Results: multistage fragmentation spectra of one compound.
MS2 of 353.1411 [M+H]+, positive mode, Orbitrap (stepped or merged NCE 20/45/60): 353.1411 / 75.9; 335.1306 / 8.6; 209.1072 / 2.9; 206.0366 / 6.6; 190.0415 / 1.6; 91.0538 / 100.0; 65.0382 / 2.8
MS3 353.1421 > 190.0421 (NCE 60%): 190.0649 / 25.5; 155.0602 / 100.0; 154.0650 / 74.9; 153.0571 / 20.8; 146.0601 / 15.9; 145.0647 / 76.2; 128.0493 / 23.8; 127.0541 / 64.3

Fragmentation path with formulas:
C21H22ClN2O+ -(C10H13NO)-> C11H9ClN+
Q: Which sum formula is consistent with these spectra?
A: C21H21ClN2O
Q: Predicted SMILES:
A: OC1(c2cc3ccccc3nc2Cl)CCN(Cc2ccccc2)CC1
